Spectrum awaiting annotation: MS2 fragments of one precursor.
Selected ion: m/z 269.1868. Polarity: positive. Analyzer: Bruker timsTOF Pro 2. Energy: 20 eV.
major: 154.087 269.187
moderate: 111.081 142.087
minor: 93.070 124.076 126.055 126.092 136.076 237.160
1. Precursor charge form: [M+H]+
2. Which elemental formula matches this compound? C14H24N2O3
3. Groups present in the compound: methoxy; urea; pyrrolidine
4. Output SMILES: C1(COC)CCN(C(=O)N2CCC3(CCOC3)C2)C1
5. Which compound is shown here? 7-[3-(methoxymethyl)pyrrolidine-1-carbonyl]-2-oxa-7-azaspiro[4.4]nonane
